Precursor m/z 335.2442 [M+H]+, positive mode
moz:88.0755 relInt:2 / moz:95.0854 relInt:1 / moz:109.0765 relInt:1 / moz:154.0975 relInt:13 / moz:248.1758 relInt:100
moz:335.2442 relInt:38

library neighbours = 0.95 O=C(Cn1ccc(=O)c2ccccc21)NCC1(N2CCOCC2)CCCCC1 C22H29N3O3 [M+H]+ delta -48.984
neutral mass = 334.2369
candidate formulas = C18H30N4O2 (+0.1 ppm), C13H31ClN8 (+2.7 ppm), C17H34O6 (+4.1 ppm), C11H27FN10O (+4.8 ppm), C16H35N2O3P (-4.8 ppm); 8 CHNOPSFCl formulas within 5 ppm
formula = C18H30N4O2
fragments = 248.1758 C14H22N3O+; 154.0975 C7H12N3O+
neutral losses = C4H9NO (morpholine) to 248.1758
smiles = Cc1cc(C)n(CC(=O)NCC2(N3CCOCC3)CCCCC2)n1
instrument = Orbitrap ID-X
collision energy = NCE 20%
